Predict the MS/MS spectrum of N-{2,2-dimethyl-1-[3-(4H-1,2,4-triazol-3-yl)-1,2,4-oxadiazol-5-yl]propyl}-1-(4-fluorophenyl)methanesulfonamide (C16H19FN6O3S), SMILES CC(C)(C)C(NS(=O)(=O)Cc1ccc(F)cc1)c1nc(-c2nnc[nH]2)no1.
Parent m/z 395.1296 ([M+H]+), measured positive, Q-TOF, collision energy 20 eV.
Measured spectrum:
Large, above 30% of base peak: 109.045	194.135. Medium, 5-30%: 86.097	246.079	331.169	395.131.
